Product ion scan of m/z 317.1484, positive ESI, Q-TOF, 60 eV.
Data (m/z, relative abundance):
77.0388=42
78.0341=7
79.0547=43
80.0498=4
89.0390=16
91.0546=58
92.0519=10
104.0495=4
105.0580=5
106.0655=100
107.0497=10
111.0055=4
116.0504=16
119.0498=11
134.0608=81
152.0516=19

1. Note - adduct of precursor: [M+H]+
2. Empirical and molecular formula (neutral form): C15H19F3N2O2
3. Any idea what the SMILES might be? CCC(C)NC(=O)c1cccc(CNC(=O)CC(F)(F)F)c1
